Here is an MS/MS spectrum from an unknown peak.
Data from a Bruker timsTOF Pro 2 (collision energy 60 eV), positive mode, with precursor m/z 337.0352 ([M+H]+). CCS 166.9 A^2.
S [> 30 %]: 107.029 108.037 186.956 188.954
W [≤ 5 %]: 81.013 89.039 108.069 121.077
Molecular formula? C15H14BrFN2O
Structure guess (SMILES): CC(=O)Nc1cccc(NCc2ccc(F)cc2Br)c1
What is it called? N-(3-{[(2-bromo-4-fluorophenyl)methyl]amino}phenyl)acetamide
